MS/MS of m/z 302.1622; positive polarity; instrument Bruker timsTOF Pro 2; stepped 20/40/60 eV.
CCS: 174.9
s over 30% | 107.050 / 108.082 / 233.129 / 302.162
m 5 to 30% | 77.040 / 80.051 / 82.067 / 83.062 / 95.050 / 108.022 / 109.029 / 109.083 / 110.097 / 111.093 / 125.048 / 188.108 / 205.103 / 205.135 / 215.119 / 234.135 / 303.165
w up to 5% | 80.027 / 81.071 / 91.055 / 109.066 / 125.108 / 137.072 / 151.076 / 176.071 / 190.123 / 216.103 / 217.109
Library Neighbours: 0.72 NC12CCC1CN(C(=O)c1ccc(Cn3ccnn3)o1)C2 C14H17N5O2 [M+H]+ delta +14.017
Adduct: [M+H]+
Neutral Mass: 301.1539
Candidate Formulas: C15H19N5O2 (+3.5 ppm), C11H24FNO7 (+4.1 ppm), C7H24ClN9S (-4.9 ppm); 22 CHNOPSFCl formulas within 10 ppm
Formula: C15H19N5O2
Fragments: 233.129 C13H17N2O2+, 110.097 C7H12N+, 108.082 C7H10N+, 107.050 C7H7O+, 82.067 C5H8N+
Smiles: o1c(Cn2ccnn2)ccc1C(=O)NC1CCNC12CCC2
Name: N-{5-azaspiro[3.4]octan-8-yl}-5-[(1H-1,2,3-triazol-1-yl)methyl]furan-2-carboxamide
